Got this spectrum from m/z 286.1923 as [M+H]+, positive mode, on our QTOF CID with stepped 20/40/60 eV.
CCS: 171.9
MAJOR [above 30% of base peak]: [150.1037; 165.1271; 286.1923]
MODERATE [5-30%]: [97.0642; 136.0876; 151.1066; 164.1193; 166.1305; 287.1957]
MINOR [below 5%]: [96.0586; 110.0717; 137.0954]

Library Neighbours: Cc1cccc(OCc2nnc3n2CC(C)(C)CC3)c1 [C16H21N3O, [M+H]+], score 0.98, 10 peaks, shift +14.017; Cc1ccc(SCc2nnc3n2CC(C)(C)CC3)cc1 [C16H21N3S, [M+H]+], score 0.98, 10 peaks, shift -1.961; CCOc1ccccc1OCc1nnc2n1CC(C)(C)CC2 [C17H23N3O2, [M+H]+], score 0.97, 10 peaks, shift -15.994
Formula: C17H23N3O
Smiles: Cc1ccc(C)c(OCc2nnc3n2CC(C)(C)CC3)c1
Name: 3-[(2,5-dimethylphenoxy)methyl]-6,6-dimethyl-5H,6H,7H,8H-[1,2,4]triazolo[4,3-a]pyridine
